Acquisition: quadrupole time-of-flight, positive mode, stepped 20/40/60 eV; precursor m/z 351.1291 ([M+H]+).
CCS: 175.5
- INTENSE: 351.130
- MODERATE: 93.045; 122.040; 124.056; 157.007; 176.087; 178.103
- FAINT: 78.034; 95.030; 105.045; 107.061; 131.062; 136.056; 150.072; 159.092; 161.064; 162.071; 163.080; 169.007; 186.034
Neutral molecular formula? C16H19FN4O2S
Which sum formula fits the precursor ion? C16H20FN4O2S+
Present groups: aniline nitrogen, sulfonamide, benzene ring, pyridine, pyrrolidine, aryl fluoride
SMILES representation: NS(=O)(=O)c1cccnc1NCC1CCN(c2ccccc2F)C1
